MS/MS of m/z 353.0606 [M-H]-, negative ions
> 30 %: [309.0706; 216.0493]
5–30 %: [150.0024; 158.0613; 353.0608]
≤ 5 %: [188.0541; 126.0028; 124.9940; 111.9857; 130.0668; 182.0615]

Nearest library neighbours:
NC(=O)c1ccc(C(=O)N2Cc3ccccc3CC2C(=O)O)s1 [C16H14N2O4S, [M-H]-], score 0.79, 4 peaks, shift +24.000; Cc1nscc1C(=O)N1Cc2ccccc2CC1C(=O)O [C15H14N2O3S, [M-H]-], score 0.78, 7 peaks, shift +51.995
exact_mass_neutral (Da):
354.0674
Molecular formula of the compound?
C18H14N2O4S
Annotate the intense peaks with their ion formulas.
309.0706 C17H13N2O2S-; 158.0613 C10H8NO-; 150.0024 C7H4NOS-
Substructures:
carboxylic acid, amide, benzene ring, furan, thiazole
In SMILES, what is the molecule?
c1coc(-c2ncc(C(=O)N3Cc4ccccc4CC3C(=O)O)s2)c1
Instrument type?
Bruker timsTOF Pro 2
Energy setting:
stepped 20/40/60 eV
CCS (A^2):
186.8
